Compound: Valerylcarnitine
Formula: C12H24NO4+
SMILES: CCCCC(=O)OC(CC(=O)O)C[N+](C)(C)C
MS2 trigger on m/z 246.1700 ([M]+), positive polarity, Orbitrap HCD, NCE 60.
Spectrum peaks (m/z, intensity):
mz 85.029 I 100 | mz 57.034 I 8 | mz 57.070 I 8 | mz 60.081 I 6.
